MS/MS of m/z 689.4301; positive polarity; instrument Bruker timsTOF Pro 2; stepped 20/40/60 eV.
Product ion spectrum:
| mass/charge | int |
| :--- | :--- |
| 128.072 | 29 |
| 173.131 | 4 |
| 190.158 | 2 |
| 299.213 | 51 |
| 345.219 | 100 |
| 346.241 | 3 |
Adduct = [2M+H]+
Formula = C20H28N2O3
Name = (2R)-1-({[(1-phenylcyclohexyl)methyl]carbamoyl}methyl)pyrrolidine-2-carboxylic acid
Smiles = O=C(CN1CCCC1C(=O)O)NCC1(c2ccccc2)CCCCC1
